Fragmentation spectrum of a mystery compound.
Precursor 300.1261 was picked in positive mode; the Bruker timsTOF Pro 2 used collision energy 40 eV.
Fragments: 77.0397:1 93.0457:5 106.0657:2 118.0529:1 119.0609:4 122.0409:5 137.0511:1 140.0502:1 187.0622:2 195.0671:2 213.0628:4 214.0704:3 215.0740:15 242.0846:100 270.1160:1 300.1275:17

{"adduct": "[M+H]+", "formula": "C15H14FN5O", "smiles": "OCC1CN(c2ccc3nnc(-c4ccccc4F)n3n2)C1", "name": "{1-[3-(2-fluorophenyl)-[1,2,4]triazolo[4,3-b]pyridazin-6-yl]azetidin-3-yl}methanol"}
